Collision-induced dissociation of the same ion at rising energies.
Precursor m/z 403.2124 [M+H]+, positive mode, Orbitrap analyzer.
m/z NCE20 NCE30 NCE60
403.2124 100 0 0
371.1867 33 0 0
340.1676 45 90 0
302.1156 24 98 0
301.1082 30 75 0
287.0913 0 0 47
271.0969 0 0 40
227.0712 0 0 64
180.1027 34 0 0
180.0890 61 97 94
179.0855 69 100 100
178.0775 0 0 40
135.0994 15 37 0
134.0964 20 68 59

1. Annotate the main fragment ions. 371.1867 C22H27O5+, 340.1676 C21H24O4+, 302.1156 C17H18O5+, 301.1082 C17H17O5+, 287.0913 C16H15O5+, 271.0969 C16H15O4+
2. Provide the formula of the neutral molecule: C23H30O6
3. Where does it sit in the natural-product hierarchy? Shikimates and Phenylpropanoids; Lignans; Dibenzocyclooctadienes lignans
4. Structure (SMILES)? C1(C)Cc2cc(OC)c(OC)c(OC)c2-c2c(cc(OC)c(OC)c2O)CC1C
5. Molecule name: Schisanhenol
